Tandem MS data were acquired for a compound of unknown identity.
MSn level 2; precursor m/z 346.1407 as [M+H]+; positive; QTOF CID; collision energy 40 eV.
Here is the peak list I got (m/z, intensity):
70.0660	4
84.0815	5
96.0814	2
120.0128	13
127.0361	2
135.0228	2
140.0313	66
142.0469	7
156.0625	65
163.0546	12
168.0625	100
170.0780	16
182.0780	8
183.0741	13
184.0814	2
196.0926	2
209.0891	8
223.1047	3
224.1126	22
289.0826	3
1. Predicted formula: C15H21F2N3O2S
2. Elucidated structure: CC1CCN(c2ccc(F)cc2F)CCN1S(=O)(=O)N1CCC1
3. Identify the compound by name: 4-(azetidine-1-sulfonyl)-1-(2,4-difluorophenyl)-5-methyl-1,4-diazepane
